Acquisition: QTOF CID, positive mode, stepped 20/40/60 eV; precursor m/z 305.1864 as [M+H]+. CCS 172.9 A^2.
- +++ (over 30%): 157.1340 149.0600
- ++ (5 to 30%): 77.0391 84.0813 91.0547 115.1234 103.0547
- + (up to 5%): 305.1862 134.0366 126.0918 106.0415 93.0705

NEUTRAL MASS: 304.1787
CANDIDATE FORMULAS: C10H24N8OS (-0.8 ppm), C17H24N2O3 (+1.4 ppm), C15H26F2N2S (+2.1 ppm), C14H25FN2O4 (-2.3 ppm); 15 CHNOPSFCl formulas within 10 ppm
FORMULA: C17H24N2O3
FRAGMENTS: 157.1340 C8H17N2O+; 149.0600 C9H9O2+; 91.0547 C7H7+; 84.0813 C5H10N+; 77.0391 C6H5+
GROUPS: amide, phenol, benzene ring, pyrrolidine
SMILES: CCc1ccc(C(=O)N(C)CC2CCN(C(C)=O)C2)c(O)c1
